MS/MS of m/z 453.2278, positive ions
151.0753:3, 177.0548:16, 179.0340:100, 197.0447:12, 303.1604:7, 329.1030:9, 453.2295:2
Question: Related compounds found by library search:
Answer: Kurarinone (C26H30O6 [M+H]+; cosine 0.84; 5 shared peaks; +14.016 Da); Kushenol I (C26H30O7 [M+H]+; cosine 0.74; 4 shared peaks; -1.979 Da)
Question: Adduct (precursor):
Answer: [M+H]+
Question: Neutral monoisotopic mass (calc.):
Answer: 452.2199
Question: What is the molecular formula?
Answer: C27H32O6
Question: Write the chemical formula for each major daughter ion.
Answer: 329.1030 C18H17O6+; 303.1604 C18H23O4+; 179.0340 C9H7O4+; 177.0548 C10H9O3+; 151.0753 C9H11O2+
Question: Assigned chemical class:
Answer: Flavonoids / Flavans
Question: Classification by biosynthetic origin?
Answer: Shikimates and Phenylpropanoids / Flavonoids
Question: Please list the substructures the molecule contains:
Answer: ketone; phenol; methoxy; benzene ring; prenyl
Question: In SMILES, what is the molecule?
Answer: C=C(C)C(CC=C(C)C)Cc1c(O)cc(OC)c2c1OC(c1ccc(O)cc1OC)CC2=O
Question: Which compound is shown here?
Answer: (2S)-2'-methoxykurarinone
Question: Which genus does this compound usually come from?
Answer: Sophora
Question: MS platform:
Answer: Orbitrap ID-X
Question: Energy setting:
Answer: 30% (normalized)
